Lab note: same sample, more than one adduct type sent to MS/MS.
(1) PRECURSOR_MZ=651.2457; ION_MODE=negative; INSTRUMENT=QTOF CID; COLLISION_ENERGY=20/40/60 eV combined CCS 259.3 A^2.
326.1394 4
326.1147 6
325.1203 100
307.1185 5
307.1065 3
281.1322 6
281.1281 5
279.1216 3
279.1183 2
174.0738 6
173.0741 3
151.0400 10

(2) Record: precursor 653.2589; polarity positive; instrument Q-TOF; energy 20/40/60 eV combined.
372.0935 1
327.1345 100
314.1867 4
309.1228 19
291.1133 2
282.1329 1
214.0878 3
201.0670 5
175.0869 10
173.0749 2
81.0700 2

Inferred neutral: 326.1265 from 651.2457 as [2M-H]-; 326.1258 from 653.2589 as [2M+H]+
Top-ranked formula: C18H18N2O4. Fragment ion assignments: from the [2M-H]- precursor, 325.1203 C18H17N2O4-, 281.1281 C17H17N2O2-, 151.0400 C8H7O3-. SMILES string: O=C(O)C1CC=CCC1C(=O)Nc1ccc2oc(C3CC3)nc2c1.
